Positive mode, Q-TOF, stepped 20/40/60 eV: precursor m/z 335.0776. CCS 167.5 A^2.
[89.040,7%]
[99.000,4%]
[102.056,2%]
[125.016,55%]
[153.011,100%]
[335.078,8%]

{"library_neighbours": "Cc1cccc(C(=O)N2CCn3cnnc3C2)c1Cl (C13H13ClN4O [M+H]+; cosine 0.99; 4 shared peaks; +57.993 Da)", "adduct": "[M+H]+", "candidate_formulas": "C14H14ClF3N2O2 (+2.2 ppm), C16H21Cl2FS (-6.5 ppm), C12H16FN2O6P (-8.0 ppm), C17H15FO4S (+8.4 ppm); 100 CHNOPSFCl formulas within 10 ppm", "formula": "C14H14ClF3N2O2", "smiles": "Cc1c(Cl)cccc1C(=O)N1CC(C(N)=O)C(C(F)(F)F)C1"}
